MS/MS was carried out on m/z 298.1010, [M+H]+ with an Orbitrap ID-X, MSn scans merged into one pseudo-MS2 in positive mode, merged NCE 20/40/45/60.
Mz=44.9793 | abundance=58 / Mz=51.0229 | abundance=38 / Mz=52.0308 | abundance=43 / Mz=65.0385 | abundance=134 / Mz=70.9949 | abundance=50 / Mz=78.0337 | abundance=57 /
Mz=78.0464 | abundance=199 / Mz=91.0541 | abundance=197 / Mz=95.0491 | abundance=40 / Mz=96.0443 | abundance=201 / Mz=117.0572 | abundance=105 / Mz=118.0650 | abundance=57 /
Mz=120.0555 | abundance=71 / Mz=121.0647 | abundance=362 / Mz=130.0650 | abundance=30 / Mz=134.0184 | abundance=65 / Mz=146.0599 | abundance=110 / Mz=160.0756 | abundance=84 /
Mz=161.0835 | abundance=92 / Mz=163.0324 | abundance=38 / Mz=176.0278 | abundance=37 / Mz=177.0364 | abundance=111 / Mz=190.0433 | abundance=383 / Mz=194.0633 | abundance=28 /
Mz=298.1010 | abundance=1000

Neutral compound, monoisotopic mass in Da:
297.0936
Candidate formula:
C16H15N3OS
Peak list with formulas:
190.0433 C9H8N3S+, 121.0647 C8H9O+, 78.0464 C6H6+
Characteristic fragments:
91.0541 = benzyl/tropylium
Structure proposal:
COc1cccc(Cc2csc(Nc3ccccn3)n2)c1
